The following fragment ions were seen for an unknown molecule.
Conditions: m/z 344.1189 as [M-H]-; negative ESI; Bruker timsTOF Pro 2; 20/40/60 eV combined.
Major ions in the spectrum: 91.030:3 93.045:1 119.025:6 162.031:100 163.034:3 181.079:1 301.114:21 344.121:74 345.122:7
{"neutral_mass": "345.1259", "precursor_ion": "C16H18N5O2S-", "formula": "C16H19N5O2S", "rdbe": "10", "groups": "amide, tertiary amine, urea, pyridine, piperazine, thiophene", "smiles": "NC(=O)c1cccc(NC(=O)N2CCN(Cc3ccsc3)CC2)n1", "name": "N-(6-carbamoylpyridin-2-yl)-4-[(thiophen-3-yl)methyl]piperazine-1-carboxamide"}
